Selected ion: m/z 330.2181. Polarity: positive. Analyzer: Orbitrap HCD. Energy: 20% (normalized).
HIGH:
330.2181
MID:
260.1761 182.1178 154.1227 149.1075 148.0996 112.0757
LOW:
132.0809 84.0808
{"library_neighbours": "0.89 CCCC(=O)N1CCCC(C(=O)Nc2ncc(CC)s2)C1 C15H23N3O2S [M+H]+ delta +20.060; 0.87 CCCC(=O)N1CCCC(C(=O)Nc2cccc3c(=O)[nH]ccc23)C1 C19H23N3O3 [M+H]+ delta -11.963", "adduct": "[M+H]+", "formula": "C19H27N3O2", "fragments": "260.1761 C15H22N3O+, 182.1178 C10H16NO2+, 154.1227 C9H16NO+, 149.1075 C9H13N2+, 148.0996 C9H12N2+, 112.0757 C6H10NO+, 84.0808 C5H10N+", "smiles": "C(CC)C(=O)N1CCCC(C(=O)N2CCCC2c2ccncc2)C1"}
